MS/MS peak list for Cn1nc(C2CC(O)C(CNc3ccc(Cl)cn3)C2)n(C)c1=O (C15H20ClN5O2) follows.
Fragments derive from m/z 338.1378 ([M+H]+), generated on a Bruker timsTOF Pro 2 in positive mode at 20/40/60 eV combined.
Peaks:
mz,intensity,formula
77.039,7,C6H5+
79.055,6,C6H7+
94.066,4,C6H8N+
111.995,19,C5H3ClN+
114.011,3,C5H5ClN+
114.067,8,C4H8N3O+
126.067,10,C5H8N3O+
129.022,6,C5H6ClN2+
135.093,10,C8H11N2+
141.022,63,C6H6ClN2+
164.083,8,
177.090,5,
180.114,5,C9H14N3O+
192.114,100,
320.128,76,C15H19ClN5O+
338.138,85,C15H21ClN5O2+
